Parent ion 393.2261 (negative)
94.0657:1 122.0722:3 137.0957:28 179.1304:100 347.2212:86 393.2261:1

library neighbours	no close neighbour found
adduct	[M+HCOO]-
formula	C17H28N6O2
rdbe	7
smiles	CC(C)N1CCC(NC(=O)N2CCn3c(nnc3C(C)(C)C)C2)C1=O
instrument	Bruker timsTOF Pro 2
collision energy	20/40/60 eV combined
ccs	200.8
